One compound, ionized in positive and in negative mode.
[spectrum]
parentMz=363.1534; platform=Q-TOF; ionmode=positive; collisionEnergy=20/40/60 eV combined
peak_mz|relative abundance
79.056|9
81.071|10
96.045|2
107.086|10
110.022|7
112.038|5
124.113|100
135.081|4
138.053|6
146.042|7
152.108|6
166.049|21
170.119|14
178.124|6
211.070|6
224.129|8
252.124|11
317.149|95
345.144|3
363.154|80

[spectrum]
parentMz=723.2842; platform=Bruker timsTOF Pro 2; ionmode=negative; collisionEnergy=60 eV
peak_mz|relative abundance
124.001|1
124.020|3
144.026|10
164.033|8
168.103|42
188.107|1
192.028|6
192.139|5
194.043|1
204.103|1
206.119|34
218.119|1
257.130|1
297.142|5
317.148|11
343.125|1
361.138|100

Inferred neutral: 362.1461 from 363.1534 as [M+H]+; 362.1457 from 723.2842 as [2M-H]-
{"formula": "C16H21F3N2O4", "fragments": "from the [2M-H]- precursor, 361.138 C16H20F3N2O4-, 206.119 C12H16NO2-, 192.028 C7H5F3NO2-, 168.103 C9H14NO2-, 164.033 C6H5F3NO-", "smiles": "O=C(O)C1CC2CCCCC2N1C(=O)C1CC(=O)N(CC(F)(F)F)C1"}
